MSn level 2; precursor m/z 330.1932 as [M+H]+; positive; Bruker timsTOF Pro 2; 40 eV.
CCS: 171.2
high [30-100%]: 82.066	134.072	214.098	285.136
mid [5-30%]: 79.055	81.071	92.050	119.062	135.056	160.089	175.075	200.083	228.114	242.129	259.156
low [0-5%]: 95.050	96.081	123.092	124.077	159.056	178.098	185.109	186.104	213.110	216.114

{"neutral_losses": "C2H7N (dimethylamine or ethylamine) to 285.136", "formula": "C17H23N5O2", "name": "N-ethyl-4-{[3-(6-methylpyridin-2-yl)-1,2,4-oxadiazol-5-yl]methyl}piperidine-1-carboxamide", "smiles": "CCNC(=O)N1CCC(Cc2nc(-c3cccc(C)n3)no2)CC1"}
